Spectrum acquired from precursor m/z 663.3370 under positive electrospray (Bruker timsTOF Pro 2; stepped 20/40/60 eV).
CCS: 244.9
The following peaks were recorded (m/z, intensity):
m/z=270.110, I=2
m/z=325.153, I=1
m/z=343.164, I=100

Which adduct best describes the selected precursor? [2M+Na]+. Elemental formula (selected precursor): C34H48N4NaO8+. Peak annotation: 343.164 C17H24N2NaO4+. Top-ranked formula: C17H24N2O4. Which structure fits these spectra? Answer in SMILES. CNC(=O)CC1(O)CCCN(Cc2ccc3c(c2)OCCO3)C1.
